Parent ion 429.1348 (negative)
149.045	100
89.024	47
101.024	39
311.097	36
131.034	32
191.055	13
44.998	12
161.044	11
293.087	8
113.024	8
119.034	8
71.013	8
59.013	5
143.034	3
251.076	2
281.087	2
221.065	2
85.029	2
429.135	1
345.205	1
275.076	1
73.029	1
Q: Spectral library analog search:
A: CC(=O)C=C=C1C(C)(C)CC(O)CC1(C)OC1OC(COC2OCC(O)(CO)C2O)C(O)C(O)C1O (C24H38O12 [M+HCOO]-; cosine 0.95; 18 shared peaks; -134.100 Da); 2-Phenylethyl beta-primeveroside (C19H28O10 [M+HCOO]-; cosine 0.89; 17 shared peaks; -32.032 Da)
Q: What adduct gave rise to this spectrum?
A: [M+HCOO]-
Q: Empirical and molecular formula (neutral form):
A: C13H24N2O11
Q: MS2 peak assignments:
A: 311.097 C11H19O10-, 191.055 C7H11O6-, 161.044 C6H9O5-, 149.045 C5H9O5-, 131.034 C5H7O4-, 101.024 C4H5O3-, 89.024 C3H5O3-, 44.998 CHO2-
Q: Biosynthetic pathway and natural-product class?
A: Alkaloids; Pseudoalkaloids; Azo and Azoxy alkaloids
Q: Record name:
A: Macrozamin
Q: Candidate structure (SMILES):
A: C[N+]([O-])=NCOC1OC(COC2OCC(O)C(O)C2O)C(O)C(O)C1O
Q: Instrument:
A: Orbitrap ID-X
Q: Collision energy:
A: NCE 20%
